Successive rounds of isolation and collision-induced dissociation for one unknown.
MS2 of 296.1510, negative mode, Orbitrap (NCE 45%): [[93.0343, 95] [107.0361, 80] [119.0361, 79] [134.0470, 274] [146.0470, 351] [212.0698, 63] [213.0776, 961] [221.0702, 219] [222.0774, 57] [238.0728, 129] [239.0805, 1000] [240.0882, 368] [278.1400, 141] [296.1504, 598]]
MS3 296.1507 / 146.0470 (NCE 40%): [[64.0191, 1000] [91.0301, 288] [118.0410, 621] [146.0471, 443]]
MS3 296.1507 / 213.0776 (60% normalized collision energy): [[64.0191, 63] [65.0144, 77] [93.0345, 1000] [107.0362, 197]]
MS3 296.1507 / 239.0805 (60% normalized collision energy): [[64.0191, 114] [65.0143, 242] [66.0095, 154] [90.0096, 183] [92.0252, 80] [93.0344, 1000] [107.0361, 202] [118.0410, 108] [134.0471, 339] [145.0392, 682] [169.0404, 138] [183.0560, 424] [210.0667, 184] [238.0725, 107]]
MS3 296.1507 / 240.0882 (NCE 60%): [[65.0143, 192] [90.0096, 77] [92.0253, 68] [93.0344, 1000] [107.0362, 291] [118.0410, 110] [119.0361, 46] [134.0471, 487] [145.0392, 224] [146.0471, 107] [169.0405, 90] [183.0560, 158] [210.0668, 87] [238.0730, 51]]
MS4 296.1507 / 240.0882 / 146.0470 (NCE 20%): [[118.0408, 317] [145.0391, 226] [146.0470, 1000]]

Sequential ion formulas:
C16H18N5O-, minus C10H14O gives C6H4N5-
C16H18N5O-, minus C4H9 gives C12H9N5O-
C16H18N5O-, minus C4H8 gives C12H10N5O-, minus C6H6O gives C6H4N5-
Question: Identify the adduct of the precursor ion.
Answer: [M-H]-
Question: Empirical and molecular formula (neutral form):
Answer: C16H19N5O
Question: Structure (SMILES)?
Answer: c1cccc(O)c1Cc1nn(C(C)(C)C)c2ncnc(N)c12
Question: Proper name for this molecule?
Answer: 2OH-BNPP1
